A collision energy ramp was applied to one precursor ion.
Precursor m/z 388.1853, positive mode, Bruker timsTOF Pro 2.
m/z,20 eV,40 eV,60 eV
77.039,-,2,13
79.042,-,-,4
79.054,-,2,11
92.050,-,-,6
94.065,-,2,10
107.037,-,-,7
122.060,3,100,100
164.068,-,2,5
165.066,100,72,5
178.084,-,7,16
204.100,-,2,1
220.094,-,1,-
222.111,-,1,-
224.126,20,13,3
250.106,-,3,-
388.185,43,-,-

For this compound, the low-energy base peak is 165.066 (C8H9N2O2+) and the high-energy base peak is 122.060 (C7H8NO+).
1. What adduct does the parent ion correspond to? [M+H]+
2. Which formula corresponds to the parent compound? C18H24F3N3O3
3. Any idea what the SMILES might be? COc1cccc(CNC(=O)N2CCC(C(F)(F)F)C3(CCOCC3)C2)n1
